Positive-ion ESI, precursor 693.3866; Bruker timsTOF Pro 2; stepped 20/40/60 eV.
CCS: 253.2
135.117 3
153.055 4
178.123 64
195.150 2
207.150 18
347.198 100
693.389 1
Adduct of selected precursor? [2M+H]+
Which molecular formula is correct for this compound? C19H26N2O4
What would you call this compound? methyl 5-[({4-azatricyclo[4.3.1.1,3,8]undecane-4-carbonyl}amino)methyl]-2-methylfuran-3-carboxylate
Please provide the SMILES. COC(=O)c1cc(CNC(=O)N2CC3CC4CC(C3)CC2C4)oc1C
